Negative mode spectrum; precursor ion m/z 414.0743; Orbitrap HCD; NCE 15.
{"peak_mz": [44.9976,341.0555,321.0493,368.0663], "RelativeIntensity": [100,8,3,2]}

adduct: [M+HCOO]-
formula: C16H14F3N3O2S
rdbe: 10
smiles: CCCNC(=O)CSc1nc(-c2ccco2)cc(C(F)(F)F)c1C#N
